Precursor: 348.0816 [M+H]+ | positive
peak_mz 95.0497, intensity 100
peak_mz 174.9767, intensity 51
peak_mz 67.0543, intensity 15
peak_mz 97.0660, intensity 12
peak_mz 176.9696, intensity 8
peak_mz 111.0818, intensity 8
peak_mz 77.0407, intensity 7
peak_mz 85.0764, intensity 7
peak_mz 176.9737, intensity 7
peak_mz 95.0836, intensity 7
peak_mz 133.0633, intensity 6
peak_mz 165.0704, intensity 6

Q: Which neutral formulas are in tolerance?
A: C16H11F6NO (-0.5 ppm), C9H14FN9OS2 (-1.0 ppm), C15H16ClF2NO4 (+2.1 ppm), C17H15FNO4P (+5.9 ppm); 100 CHNOPSFCl formulas within 10 ppm
Q: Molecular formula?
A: C15H16ClF2NO4
Q: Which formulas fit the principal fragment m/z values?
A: 174.9767 C7H2ClF2O+, 111.0818 C7H11O+, 97.0660 C6H9O+, 95.0836 C7H11+, 67.0543 C5H7+
Q: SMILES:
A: O=C(NCC(C(=O)O)C1CCOCC1)c1ccc(F)c(Cl)c1F
Q: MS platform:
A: Bruker timsTOF Pro 2
Q: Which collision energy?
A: 40 eV
Q: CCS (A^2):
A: 174.6
